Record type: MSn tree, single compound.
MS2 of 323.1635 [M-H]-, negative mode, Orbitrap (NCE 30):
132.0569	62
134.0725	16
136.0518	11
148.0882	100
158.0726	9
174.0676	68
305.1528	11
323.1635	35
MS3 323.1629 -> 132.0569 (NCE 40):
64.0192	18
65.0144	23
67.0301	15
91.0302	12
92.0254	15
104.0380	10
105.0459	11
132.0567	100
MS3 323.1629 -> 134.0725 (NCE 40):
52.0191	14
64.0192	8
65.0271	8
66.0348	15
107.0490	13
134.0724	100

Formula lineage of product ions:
C17H19N6O- -(C10H13N3O)-> C7H6N3-
C17H19N6O- -(C10H11N3O)-> C7H8N3-
Chemical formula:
C17H20N6O
Inferred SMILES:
Cc1cc(NCC2CCC(c3nc(C4CC4)n[nH]3)O2)c(C#N)cn1
Compound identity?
4-({[(2R,5S)-5-(3-cyclopropyl-1H-1,2,4-triazol-5-yl)oxolan-2-yl]methyl}amino)-6-methylpyridine-3-carbonitrile
